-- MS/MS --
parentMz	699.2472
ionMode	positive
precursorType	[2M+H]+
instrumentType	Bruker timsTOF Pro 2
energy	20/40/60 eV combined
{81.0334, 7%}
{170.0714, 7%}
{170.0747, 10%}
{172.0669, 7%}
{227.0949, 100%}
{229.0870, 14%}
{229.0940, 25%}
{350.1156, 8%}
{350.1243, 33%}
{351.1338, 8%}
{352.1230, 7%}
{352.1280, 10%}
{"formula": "C17H20ClN3O3", "smiles": "CC(Cc1cccc(Cl)c1)NC(=O)CNC(=O)NCc1ccco1"}
